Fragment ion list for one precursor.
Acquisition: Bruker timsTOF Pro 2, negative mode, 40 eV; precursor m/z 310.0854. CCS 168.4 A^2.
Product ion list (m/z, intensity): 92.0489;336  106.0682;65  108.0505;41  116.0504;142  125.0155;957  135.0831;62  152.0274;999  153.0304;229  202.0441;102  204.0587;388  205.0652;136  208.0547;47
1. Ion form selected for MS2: [M-H]-
2. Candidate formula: C15H18ClNO4
3. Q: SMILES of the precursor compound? O=C(O)c1cccc(Cl)c1CN1CCOC2COCCC21
